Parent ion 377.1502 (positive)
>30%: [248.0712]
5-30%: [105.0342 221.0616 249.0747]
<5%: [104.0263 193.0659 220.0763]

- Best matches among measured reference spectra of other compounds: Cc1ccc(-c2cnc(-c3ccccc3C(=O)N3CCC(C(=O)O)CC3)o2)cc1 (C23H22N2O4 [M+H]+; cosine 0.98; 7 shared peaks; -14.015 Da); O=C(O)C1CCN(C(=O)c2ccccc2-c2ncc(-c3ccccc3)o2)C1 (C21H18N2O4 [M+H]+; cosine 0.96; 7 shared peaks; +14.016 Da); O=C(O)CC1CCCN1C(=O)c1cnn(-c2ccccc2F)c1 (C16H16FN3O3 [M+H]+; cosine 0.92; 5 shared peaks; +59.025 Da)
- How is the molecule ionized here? [M+H]+
- Neutral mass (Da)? 376.1423
- Which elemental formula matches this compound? C22H20N2O4
- Annotated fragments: 248.0712 C16H10NO2+; 220.0763 C15H10NO+; 105.0342 C7H5O+; 104.0263 C7H4O+
- Any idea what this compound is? 1-[2-(5-phenyl-1,3-oxazol-2-yl)benzoyl]piperidine-4-carboxylic acid
- Proposed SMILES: O=C(O)C1CCN(C(=O)c2ccccc2-c2ncc(-c3ccccc3)o2)CC1
- Instrument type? Bruker timsTOF Pro 2
- Collision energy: 40 eV
- Collision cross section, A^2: 191.3
